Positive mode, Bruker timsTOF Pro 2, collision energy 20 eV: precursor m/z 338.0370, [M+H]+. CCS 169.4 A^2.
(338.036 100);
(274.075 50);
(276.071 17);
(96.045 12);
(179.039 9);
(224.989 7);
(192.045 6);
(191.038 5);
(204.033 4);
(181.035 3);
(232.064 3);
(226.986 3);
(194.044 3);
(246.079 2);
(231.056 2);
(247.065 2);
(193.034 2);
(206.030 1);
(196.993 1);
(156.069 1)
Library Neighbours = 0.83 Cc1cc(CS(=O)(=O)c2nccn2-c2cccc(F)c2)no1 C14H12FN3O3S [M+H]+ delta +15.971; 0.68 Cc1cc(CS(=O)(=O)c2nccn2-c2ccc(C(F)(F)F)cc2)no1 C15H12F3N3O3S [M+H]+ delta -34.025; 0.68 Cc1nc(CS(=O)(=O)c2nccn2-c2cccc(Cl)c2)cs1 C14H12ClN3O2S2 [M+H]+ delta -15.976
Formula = C14H12ClN3O3S
Name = 3-({[1-(3-chlorophenyl)-1H-imidazol-2-yl]sulfonyl}methyl)-5-methyl-1,2-oxazole
Smiles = c1c(Cl)cccc1-n1ccnc1S(=O)(=O)Cc1cc(C)on1
